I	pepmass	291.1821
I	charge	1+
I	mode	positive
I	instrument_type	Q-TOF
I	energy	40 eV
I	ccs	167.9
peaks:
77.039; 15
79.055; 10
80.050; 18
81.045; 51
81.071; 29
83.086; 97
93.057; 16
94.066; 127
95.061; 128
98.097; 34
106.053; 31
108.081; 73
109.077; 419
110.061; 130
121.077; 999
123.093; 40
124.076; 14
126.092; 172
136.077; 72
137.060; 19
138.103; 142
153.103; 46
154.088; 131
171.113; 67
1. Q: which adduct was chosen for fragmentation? [M+H]+
2. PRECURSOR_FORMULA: C15H23N4O2+
3. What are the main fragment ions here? 126.092 C7H12NO+; 121.077 C7H9N2+; 109.077 C6H9N2+
4. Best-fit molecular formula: C15H22N4O2
5. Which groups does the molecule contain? amide; lactam; pyrazole
6. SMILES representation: CCC1CC(C(=O)N2CCCc3n[nH]cc3C2)CC(=O)N1
